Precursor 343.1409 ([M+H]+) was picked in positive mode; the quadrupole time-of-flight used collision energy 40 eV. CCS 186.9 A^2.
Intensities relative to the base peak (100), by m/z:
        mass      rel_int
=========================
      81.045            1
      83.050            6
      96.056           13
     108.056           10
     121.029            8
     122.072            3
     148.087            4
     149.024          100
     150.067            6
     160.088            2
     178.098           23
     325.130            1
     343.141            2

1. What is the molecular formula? C17H18N4O4
2. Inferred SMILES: O=C(NC1CCOCC1Nc1ccncn1)c1ccc2c(c1)OCO2
